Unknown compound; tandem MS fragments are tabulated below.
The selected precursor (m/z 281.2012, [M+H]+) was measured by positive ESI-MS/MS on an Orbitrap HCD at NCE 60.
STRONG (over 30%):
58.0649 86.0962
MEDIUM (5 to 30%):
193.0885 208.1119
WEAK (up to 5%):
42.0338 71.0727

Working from [M+H]+: M = 281.2012 - 1.0073 = 280.1939 Da.
The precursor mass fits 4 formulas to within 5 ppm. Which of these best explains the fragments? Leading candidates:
C19H24N2 -0.1 ppm, 100%
C9H22F2N8 +1.3 ppm, 93%
C11H28N4O2S +2.2 ppm, 100%
C16H25FN2O -4.2 ppm, 90%
Tied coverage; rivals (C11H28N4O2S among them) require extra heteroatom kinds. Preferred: C19H24N2, -0.1 ppm, RDBE 9.
Fragment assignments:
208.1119 C15H14N+, loss of C4H11N
193.0885 C14H11N+, loss of C5H14N
86.0962 C5H12N+, loss of C14H13N
58.0649 C3H8N+, loss of C16H17N; dimethyliminium
Chemical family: Organoheterocyclic compounds > Benzazepines > Dibenzazepines
This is imipramine (C19H24N2): N(C)(C)CCCN1c2ccccc2CCc2ccccc21
